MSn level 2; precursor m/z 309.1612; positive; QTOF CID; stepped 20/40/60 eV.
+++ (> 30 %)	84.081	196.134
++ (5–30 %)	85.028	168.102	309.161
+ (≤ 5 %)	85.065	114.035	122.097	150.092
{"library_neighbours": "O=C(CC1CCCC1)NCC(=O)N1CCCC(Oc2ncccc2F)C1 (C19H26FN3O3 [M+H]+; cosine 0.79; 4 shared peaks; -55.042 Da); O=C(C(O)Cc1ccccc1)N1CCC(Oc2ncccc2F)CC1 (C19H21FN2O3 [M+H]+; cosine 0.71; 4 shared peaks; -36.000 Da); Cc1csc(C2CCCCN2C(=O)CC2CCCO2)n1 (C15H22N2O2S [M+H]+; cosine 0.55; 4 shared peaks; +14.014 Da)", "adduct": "[M+H]+", "neutral_mass": "308.1536", "formula": "C16H21FN2O3", "smiles": "CCOC1CC1C(=O)N1CCCC(Oc2ncccc2F)C1"}
